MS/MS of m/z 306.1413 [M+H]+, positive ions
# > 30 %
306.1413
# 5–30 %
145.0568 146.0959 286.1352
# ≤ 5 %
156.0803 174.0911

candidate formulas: C16H17F2N3O (+0.2 ppm), C11H23N5OS2 (-1.2 ppm), C10H19N5O6 (+1.6 ppm), C8H21F2N5O3S (+2.3 ppm), C13H18F3N3O2 (-3.6 ppm); 12 CHNOPSFCl formulas within 5 ppm
formula: C16H17F2N3O
fragments: 286.1352 C16H17FN3O+; 146.0959 C10H12N+; 145.0568 C6H7F2N2+
smiles: Cc1cc(C(F)F)nn1CC(=O)N1c2ccccc2CC1C
instrument: Orbitrap ID-X
collision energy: 20% (normalized)
